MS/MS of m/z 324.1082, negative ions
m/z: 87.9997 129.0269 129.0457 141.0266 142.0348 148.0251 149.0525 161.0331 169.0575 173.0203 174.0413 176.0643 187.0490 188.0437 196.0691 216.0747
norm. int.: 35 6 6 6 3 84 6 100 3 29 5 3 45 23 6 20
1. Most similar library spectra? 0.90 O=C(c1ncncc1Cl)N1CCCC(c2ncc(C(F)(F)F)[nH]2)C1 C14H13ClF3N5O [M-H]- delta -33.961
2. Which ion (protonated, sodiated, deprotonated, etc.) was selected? [M-H]-
3. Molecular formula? C14H14F3N5O
4. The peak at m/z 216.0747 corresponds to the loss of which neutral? C5H4N2O
5. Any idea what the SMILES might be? O=C(c1cnccn1)N1CCCC(c2ncc(C(F)(F)F)[nH]2)C1
6. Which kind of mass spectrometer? Bruker timsTOF Pro 2
7. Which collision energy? 60 eV
8. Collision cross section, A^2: 179.8
